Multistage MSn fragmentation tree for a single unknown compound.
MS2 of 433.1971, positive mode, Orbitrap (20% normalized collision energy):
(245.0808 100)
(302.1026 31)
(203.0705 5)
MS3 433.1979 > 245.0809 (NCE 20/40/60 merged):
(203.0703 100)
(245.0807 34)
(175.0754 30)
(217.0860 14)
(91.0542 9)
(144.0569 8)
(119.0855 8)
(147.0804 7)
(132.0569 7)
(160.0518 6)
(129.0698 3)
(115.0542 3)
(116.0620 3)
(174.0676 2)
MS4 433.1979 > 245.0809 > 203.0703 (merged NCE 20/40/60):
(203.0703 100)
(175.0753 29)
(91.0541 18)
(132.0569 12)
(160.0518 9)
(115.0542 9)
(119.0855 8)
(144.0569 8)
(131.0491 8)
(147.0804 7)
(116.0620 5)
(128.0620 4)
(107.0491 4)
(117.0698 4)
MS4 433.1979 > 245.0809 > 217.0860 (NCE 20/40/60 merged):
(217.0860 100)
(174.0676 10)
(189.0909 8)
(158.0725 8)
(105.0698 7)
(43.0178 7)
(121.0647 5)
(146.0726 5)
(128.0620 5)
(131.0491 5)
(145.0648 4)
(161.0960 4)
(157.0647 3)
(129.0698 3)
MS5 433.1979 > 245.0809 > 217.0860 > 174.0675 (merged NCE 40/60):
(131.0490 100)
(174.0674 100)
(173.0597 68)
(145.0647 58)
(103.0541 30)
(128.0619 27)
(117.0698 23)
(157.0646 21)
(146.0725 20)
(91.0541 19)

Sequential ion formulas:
C22H29N2O7+ -(C8H16N2O3)-> C14H13O4+ -(C2H2O)-> C12H11O3+
C22H29N2O7+ -(C8H16N2O3)-> C14H13O4+ -(CO)-> C13H13O3+ -(C2H3O)-> C11H10O2+
adduct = [M+H]+
formula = C22H28N2O7
name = EiM07-28458
smiles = Cc1c(CCC(=O)NCC(=O)NC(CC(C)C)C(=O)O)c(=O)oc2c(C)c(O)ccc12
